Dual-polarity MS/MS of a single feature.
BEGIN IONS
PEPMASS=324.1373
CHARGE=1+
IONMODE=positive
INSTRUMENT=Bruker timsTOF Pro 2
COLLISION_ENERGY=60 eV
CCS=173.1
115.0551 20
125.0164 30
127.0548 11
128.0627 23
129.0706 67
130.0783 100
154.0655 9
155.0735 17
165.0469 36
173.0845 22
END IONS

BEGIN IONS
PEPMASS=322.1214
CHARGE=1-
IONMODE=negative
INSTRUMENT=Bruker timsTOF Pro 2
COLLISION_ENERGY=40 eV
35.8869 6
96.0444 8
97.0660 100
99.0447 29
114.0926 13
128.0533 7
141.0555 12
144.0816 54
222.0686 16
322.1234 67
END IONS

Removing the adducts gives 323.1300 from 324.1373 as [M+H]+, 323.1287 from 322.1214 as [M-H]-.
Formula	C17H22ClNO3
Fragments	from the [M-H]- precursor, 222.0686 C12H13ClNO-; 144.0816 C10H10N-; 114.0926 C6H12NO-; 99.0447 C5H7O2-; 97.0660 C6H9O-
Smiles	C(C(=O)N1Cc2c(Cl)cccc2C(C)C1)C(C)(C)CC(=O)O
Name	5-(8-chloro-4-methyl-1,2,3,4-tetrahydroisoquinolin-2-yl)-3,3-dimethyl-5-oxopentanoic acid
